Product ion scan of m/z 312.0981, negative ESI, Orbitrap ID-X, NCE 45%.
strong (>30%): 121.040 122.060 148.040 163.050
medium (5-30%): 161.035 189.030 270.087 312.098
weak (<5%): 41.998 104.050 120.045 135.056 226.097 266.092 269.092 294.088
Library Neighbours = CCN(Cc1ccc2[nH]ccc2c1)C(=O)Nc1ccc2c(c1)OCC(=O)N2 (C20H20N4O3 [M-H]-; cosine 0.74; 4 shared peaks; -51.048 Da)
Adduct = [M-H]-
Neutral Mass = 313.1063
Formula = C16H15N3O4
Precursor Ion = C16H14N3O4-
Smiles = c1(C(=O)Nc2ccc3c(c2)NC(=O)CO3)c(C)cc(C)[nH]c1=O
